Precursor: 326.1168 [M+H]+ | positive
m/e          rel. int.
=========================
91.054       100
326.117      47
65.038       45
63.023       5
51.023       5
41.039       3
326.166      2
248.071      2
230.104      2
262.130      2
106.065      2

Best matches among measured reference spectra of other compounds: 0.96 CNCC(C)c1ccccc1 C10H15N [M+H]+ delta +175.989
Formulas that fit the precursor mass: C17H16ClN5 (+0.3 ppm), C15H15N7S (-4.4 ppm), C15H20NO5P (+5.0 ppm); 26 CHNOPSFCl formulas within 5 ppm
Empirical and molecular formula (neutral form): C17H16ClN5
The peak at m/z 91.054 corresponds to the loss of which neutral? C10H10ClN5
Structure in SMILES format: Clc1nc(NCc2ccccc2)nc(NCc2ccccc2)n1
Instrument: Orbitrap ID-X, MSn scans merged into one pseudo-MS2
Which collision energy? stepped or merged NCE 20/40/45/60
